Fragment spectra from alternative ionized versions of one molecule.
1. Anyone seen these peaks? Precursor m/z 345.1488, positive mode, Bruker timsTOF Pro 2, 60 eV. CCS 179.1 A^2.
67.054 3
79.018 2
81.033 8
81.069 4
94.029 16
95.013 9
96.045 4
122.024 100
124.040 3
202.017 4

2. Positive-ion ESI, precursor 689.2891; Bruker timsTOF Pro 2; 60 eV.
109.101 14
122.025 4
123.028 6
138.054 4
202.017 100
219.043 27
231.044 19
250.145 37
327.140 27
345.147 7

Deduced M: 344.1415 from 345.1488 as [M+H]+; 344.1409 from 689.2891 as [2M+H]+.
FORMULA	C15H24N2O5S
FRAGMENTS	from the [2M+H]+ precursor, 345.147 C15H25N2O5S+; 250.145 C14H20NO3+; 219.043 C7H11N2O4S+; 202.017 C7H8NO4S+; 109.101 C8H13+
SMILES	CS(=O)(=O)NCc1ccc(C(=O)NCC2CCCC(CO)C2)o1
